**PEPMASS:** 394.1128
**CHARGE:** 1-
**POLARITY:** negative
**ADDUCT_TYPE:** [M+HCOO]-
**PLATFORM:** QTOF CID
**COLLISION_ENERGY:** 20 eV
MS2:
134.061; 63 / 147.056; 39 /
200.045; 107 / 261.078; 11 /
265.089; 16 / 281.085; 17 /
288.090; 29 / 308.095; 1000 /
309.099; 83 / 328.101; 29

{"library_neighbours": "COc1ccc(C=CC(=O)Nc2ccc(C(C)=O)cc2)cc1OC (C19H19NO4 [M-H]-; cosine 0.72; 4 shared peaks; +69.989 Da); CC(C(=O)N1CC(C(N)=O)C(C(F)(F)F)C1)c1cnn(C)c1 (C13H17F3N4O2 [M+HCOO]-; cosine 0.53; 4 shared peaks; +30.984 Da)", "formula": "C16H14F3N5O", "fragments": "308.095 C16H11FN5O-, 200.045 C8H5F3N3-, 147.056 C8H7N2O-, 134.061 C8H8NO-", "smiles": "NC(=O)C(NCc1nnc2ccc(C(F)(F)F)cn12)c1ccccc1"}
